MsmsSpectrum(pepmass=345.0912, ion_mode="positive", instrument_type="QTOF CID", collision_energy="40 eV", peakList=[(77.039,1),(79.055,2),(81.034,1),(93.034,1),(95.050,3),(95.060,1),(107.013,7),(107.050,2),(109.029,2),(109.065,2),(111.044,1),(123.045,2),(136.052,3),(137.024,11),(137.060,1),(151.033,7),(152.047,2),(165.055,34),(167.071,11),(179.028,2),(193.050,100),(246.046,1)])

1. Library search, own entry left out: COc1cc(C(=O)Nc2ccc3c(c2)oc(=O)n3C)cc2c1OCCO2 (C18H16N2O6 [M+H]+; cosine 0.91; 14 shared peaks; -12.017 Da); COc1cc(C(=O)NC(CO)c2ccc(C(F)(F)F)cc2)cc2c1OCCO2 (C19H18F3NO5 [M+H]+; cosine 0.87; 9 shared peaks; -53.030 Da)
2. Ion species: [M+H]+
3. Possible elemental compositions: C13H23F2O2PS2 (-1.7 ppm), C17H16N2O4S (+2.5 ppm), C10H19ClFN4O4P (+6.6 ppm), C16H19F2O2PS (+8.1 ppm), C7H17F4N4O5P (-9.7 ppm); 103 CHNOPSFCl formulas within 10 ppm
4. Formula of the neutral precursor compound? C17H16N2O4S
5. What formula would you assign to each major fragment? 193.050 C10H9O4+, 167.071 C9H11O3+, 165.055 C9H9O3+, 137.024 C7H5O3+, 107.013 C6H3O2+
6. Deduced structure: COc1cc(C(=O)Nc2sc(C)c(C)c2C#N)cc2c1OCCO2
